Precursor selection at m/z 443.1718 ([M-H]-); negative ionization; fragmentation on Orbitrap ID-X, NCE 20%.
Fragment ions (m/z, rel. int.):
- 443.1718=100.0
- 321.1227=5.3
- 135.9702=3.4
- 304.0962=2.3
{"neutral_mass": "444.1789", "formula": "C20H25ClN8O2", "fragments": "321.1227 C14H18ClN6O-", "smiles": "CCc1n[nH]c(C(=O)N2CC(NC(=O)CCc3cn[nH]c3)C(c3cnn(C)c3)C2)c1Cl"}
